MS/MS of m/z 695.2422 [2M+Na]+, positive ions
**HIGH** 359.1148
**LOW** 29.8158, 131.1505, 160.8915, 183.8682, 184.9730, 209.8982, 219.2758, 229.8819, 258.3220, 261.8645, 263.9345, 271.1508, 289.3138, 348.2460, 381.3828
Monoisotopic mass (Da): 336.1256
Give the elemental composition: C15H20N4O3S
Structure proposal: Cc1ccccc1-c1nnc(S(=O)(=O)C(C)C(=O)N(C)C)n1C
MS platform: Bruker timsTOF Pro 2
Which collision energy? stepped 20/40/60 eV
CCS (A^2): 246.9
